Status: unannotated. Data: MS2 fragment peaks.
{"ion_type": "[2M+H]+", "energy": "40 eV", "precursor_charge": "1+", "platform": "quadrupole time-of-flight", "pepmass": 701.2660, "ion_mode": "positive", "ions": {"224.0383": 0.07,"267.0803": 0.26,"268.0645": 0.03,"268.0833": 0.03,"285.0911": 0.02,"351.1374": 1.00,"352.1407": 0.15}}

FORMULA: C17H22N2O4S
GROUPS: amide, sulfonamide, benzene ring, morpholine
SMILES: O=C(c1ccc(S(=O)(=O)NC2CC2)cc1)N1CCOCC12CCC2
